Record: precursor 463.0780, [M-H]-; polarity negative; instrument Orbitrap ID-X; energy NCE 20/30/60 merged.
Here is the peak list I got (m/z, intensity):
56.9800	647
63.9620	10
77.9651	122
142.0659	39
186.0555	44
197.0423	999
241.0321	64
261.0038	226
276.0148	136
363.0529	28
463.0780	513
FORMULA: C24H20N2O4S2
SMILES: C(#Cc1ccc(C)cc1)c1ccc(S(=O)(=O)NC(Cc2c[nH]c3ccccc23)C(=O)O)s1
